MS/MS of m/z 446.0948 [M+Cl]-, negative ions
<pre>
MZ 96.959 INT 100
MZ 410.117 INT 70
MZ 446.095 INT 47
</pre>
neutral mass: 411.1253
candidate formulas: C21H21N3O4S (+0.3 ppm), C15H27Cl2N5O2S (-2.1 ppm), C12H27ClFN3O7S (+2.8 ppm), C13H25F3NO8P (-3.9 ppm); 89 CHNOPSFCl formulas within 5 ppm
formula: C21H21N3O4S
fragments: 410.117 C21H20N3O4S-, 96.959 HO4S-
groups: amide; thioether; benzene ring
smiles: CCCCC(=O)Nc1ccc(SCc2nnc(-c3ccc4c(c3)OCO4)o2)cc1
name: N-[4-({[5-(2H-1,3-BENZODIOXOL-5-YL)-1,3,4-OXADIAZOL-2-YL]METHYL}SULFANYL)PHENYL]PENTANAMIDE
instrument: Orbitrap ID-X
collision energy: NCE 15
